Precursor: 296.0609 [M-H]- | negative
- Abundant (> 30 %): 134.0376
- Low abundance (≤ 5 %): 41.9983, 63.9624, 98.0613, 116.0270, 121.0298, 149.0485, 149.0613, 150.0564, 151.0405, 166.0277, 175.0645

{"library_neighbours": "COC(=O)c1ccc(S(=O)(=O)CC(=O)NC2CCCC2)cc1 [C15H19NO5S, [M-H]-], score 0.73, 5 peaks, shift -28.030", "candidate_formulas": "C12H13FN3O3P (+1.1 ppm), C14H17ClNO2P (-1.2 ppm), C13H15NO5S (+3.6 ppm); 22 CHNOPSFCl formulas within 5 ppm", "formula": "C13H15NO5S", "rdbe": "7", "smiles": "COC(=O)c1ccc(S(=O)(=O)CC(=O)NC2CC2)cc1", "name": "methyl 4-[(cyclopropylcarbamoyl)methanesulfonyl]benzoate", "instrument": "Orbitrap ID-X", "collision_energy": "NCE 60"}
